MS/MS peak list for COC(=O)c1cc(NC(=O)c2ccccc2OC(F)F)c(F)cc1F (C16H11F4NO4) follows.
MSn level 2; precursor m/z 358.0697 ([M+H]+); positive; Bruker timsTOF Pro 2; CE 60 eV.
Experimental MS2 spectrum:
65.0386 18
93.0338 51
95.0293 7
121.0288 100
138.9996 19
154.9940 19
156.0018 26
171.0254 14
175.0355 20
198.0361 13
202.0470 24
218.0422 12
